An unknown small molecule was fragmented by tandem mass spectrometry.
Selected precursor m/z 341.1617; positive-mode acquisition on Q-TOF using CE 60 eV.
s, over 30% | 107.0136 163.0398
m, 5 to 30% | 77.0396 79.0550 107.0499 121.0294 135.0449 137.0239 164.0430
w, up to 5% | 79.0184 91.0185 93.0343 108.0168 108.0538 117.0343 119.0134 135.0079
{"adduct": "[M+H]+", "formula": "C18H20N4O3", "name": "1-(2,3-dihydro-1,4-benzodioxine-5-carbonyl)-4-(pyridazin-3-yl)-1,4-diazepane", "smiles": "O=C(c1cccc2c1OCCO2)N1CCCN(c2cccnn2)CC1"}
